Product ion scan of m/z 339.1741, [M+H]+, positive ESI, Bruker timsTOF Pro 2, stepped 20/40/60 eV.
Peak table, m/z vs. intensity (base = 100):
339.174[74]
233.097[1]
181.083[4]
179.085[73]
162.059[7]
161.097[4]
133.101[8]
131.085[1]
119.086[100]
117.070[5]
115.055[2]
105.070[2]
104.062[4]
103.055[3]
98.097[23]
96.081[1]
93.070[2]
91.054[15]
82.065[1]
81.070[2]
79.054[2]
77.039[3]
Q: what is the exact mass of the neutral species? 338.1664. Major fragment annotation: 162.059 C6H12NO2S+; 161.097 C11H13O+; 133.101 C10H13+; 119.086 C9H11+; 117.070 C9H9+; 104.062 C8H8+; 98.097 C6H12N+; 91.054 C7H7+. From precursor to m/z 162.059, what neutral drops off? C11H15NO. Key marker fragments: 91.054 = benzyl/tropylium; 77.039 = phenyl. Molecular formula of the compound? C17H26N2O3S. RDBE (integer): 6. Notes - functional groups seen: amide, sulfonamide, benzene ring, piperidine. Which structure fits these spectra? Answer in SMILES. C1CC(CS(N)(=O)=O)CCN1C(=O)CCc1ccc(C)cc1C.
